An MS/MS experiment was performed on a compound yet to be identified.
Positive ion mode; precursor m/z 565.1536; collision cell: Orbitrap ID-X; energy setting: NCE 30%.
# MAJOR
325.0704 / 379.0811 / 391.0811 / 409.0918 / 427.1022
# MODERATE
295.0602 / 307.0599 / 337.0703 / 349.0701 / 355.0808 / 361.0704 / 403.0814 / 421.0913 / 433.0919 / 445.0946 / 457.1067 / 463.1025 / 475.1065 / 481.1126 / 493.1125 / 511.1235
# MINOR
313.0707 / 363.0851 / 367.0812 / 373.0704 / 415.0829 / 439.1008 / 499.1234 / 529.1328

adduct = [M+H]+
precursor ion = C26H29O14+
formula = C26H28O14
rdbe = 13
groups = phenol; alcohol; benzene ring
smiles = c1cc(-c2cc(=O)c3c(O)c(C4OCC(O)C(O)C4O)c(O)c(C4OC(CO)C(O)C(O)C4O)c3o2)ccc1O
name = Vicenin-1
